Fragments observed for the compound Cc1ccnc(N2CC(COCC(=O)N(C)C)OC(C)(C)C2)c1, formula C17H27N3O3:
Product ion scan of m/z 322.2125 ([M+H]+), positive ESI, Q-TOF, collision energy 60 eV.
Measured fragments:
- ABUNDANT (>30%): 159.0928 [C10H11N2+]	147.0930 [C9H11N2+]	92.0502 [C6H6N+]	145.0779 [C9H9N2+]	121.0772 [C7H9N2+]	133.0774 [C8H9N2+]
- LESS ABUNDANT (5-30%): 175.1241 [C11H15N2+]	187.1239 [C12H15N2+]	146.0857 [C9H10N2+]	93.0581 [C6H7N+]	161.1084 [C10H13N2+]
CCS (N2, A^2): 175.4
